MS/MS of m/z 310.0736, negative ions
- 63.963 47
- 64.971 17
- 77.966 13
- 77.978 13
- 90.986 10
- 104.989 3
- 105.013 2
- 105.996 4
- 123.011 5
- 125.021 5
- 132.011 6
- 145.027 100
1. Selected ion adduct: [M-H]-
2. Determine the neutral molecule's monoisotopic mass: 311.0803
3. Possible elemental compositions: C12H16F3NO3S (+1.9 ppm), C9H18ClN5O3S (-3.3 ppm), C8H15FN5O5P (+4.5 ppm), C7H14F5N5OS (-9.8 ppm); 54 CHNOPSFCl formulas within 10 ppm
4. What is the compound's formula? C12H16F3NO3S
5. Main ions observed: 145.027 C7H4F3-; 64.971 HO2S-; 63.963 O2S-
6. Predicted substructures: methoxy; sulfonamide; benzene ring; trifluoromethyl
7. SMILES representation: COCCS(=O)(=O)NC(C)c1cccc(C(F)(F)F)c1
8. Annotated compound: 2-methoxy-N-{1-[3-(trifluoromethyl)phenyl]ethyl}ethane-1-sulfonamide
9. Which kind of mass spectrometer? Bruker timsTOF Pro 2
10. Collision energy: 60 eV
11. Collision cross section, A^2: 166.5
